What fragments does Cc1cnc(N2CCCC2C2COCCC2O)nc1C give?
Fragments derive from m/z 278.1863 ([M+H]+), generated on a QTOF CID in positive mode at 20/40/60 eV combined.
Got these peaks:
data = [
    (80.050, 5),
    (107.061, 11),
    (124.087, 6),
    (136.087, 29),
    (161.095, 7),
    (174.103, 6),
    (176.119, 79),
    (260.176, 42),
    (278.187, 100)
]
CCS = 164.4
